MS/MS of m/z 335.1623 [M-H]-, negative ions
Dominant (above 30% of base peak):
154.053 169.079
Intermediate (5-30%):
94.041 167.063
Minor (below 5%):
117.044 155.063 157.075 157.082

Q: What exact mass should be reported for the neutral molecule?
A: 336.1699
Q: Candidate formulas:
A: C18H20N6O (-0.8 ppm), C11H25N6O4P (+6.2 ppm), C13H26FN4O3P (-9.2 ppm); 39 CHNOPSFCl formulas within 10 ppm
Q: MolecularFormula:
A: C18H20N6O
Q: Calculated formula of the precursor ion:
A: C18H19N6O-
Q: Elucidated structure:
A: O=C(Cn1c(C2CC2)nc2ccccc21)NCCNc1ncccn1
Q: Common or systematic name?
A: 2-(2-cyclopropyl-1H-1,3-benzodiazol-1-yl)-N-{2-[(pyrimidin-2-yl)amino]ethyl}acetamide
Q: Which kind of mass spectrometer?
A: Bruker timsTOF Pro 2
Q: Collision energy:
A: 60 eV
Q: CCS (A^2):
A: 185.3
